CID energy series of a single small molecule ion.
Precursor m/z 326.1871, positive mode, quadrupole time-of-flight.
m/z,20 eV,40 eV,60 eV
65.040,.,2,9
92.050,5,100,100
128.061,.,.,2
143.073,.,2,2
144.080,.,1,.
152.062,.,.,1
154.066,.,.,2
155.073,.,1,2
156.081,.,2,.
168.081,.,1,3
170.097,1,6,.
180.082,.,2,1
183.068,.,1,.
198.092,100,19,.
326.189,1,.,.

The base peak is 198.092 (C13H12NO+) when the collision energy is low and 92.050 (C6H6N+) when it is high.
1. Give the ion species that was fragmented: [M+H]+
2. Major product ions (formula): 198.092 C13H12NO+, 92.050 C6H6N+
3. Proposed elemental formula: C19H23N3O2
4. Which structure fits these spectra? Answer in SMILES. O=C1NCCCCC1NCc1ccc(OCc2ccncc2)cc1
